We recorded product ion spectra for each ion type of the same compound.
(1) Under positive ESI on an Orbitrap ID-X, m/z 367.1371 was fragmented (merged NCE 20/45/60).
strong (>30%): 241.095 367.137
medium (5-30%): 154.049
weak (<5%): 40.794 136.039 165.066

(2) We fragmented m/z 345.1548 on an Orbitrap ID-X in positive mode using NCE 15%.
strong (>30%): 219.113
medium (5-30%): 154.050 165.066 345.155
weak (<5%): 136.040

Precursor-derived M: 344.1479 from 367.1371 as [M+Na]+, 344.1475 from 345.1548 as [M+H]+.
1. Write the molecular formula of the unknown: C17H20N4O4
2. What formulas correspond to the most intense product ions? from the [M+Na]+ precursor, 241.095 C12H14N2NaO2+
3. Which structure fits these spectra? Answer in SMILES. COc1nccnc1OC1CCCN(C(=O)c2cccn(C)c2=O)C1
